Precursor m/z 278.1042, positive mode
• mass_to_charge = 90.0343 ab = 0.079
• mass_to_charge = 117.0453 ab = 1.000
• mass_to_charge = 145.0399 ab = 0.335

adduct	[M+H]+
formula	C15H11N5O
precursor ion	C15H12N5O+
smiles	O=C(Nc1nc2ccccc2[nH]1)c1cc2cccn2cn1
name	N-(1H-1,3-benzodiazol-2-yl)pyrrolo[1,2-c]pyrimidine-3-carboxamide
instrument	Bruker timsTOF Pro 2
collision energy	40 eV
ccs	163.5
